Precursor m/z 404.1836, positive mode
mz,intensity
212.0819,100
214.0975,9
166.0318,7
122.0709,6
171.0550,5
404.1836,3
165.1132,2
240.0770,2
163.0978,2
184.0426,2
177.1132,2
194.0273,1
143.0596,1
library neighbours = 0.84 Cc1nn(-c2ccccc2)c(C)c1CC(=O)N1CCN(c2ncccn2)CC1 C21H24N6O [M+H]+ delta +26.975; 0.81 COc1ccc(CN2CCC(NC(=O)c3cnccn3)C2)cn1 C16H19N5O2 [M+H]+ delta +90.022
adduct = [M+H]+
candidate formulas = C21H21N7O2 (+1.6 ppm), C13H22F5N7O2 (+2.0 ppm), C13H25F4N7OS (-3.5 ppm), C20H31ClFNO2S (+3.8 ppm), C20H25N3O6 (+4.9 ppm); 53 CHNOPSFCl formulas within 5 ppm
formula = C21H21N7O2
smiles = Cc1nnc(-c2ccc3ccn(CC(=O)N4CCN(c5ncccn5)CC4)c3c2)o1
name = 2-[6-(5-METHYL-1,3,4-OXADIAZOL-2-YL)-1H-INDOL-1-YL]-1-[4-(PYRIMIDIN-2-YL)PIPERAZIN-1-YL]ETHAN-1-ONE
instrument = Orbitrap ID-X
collision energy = NCE 45
